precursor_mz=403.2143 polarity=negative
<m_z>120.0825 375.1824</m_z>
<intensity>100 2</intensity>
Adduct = [M-H]-
Candidate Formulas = C17H33F4N2O2P (0.0 ppm), C24H28N4O2 (+0.9 ppm), C20H37Cl2F3 (-2.1 ppm), C14H34FN4O6P (+3.9 ppm), C22H27F3N4 (+6.9 ppm); 77 CHNOPSFCl formulas within 10 ppm
Formula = C24H28N4O2
Fragments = 120.0825 C8H10N-
Smiles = Cc1ccccc1-n1nccc1C1OCCC1C(=O)NCC(C)(C)c1ccncc1
Instrument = Bruker timsTOF Pro 2
Collision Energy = 40 eV
Ccs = 199.6
